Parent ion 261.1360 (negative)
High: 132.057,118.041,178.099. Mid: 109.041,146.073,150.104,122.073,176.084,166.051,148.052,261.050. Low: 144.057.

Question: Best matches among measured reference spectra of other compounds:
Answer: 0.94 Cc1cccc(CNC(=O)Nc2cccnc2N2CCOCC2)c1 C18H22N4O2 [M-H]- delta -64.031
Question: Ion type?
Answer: [M-H]-
Question: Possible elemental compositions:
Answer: C13H18N4O2 (+1.1 ppm), C13H26OS2 (+2.9 ppm), C8H19ClN8 (+4.4 ppm); 4 CHNOPSFCl formulas within 5 ppm
Question: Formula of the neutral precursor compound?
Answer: C13H18N4O2
Question: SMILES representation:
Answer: O=C(Nc1cccnc1N1CCOCC1)NC1CC1
Question: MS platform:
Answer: Orbitrap ID-X
Question: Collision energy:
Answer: 30% (normalized)
